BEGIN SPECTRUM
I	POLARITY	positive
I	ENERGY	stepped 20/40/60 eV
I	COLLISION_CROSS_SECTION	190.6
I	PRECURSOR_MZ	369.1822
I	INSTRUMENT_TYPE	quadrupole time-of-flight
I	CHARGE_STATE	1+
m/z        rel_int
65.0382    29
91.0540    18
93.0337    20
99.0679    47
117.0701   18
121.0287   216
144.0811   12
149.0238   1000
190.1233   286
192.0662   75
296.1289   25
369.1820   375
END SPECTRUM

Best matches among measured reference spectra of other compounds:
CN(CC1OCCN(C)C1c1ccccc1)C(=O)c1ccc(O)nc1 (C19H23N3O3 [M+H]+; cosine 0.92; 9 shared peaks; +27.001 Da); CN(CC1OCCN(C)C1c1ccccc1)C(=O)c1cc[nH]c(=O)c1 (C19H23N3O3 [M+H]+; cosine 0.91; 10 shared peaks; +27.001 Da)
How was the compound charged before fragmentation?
[M+H]+
Molecular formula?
C21H24N2O4
Can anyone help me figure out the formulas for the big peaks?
192.0662 C10H10NO3+; 190.1233 C12H16NO+; 149.0238 C8H5O3+; 121.0287 C7H5O2+; 99.0679 C5H9NO+
Resolved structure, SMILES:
CN(CC1OCCN(C)C1c1ccccc1)C(=O)c1cccc(C(=O)O)c1
